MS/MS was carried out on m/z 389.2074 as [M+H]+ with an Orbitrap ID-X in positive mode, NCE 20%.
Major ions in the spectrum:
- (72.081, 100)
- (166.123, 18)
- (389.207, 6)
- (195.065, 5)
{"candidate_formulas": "C12H30F2N8S2 (-0.4 ppm), C21H28N2O5 (+0.8 ppm), C14H26ClFN10 (-3.4 ppm); 37 CHNOPSFCl formulas within 5 ppm", "formula": "C21H28N2O5", "precursor_ion": "C21H29N2O5+", "fragments": "195.065 C10H11O4+, 166.123 C10H16NO+, 72.081 C4H10N+", "class": "Benzene and substituted derivatives / Benzoic acids and derivatives", "smiles": "COc1cc(C(=O)NCc2ccc(OCCN(C)C)cc2)cc(OC)c1OC", "name": "trimethobenzamide"}
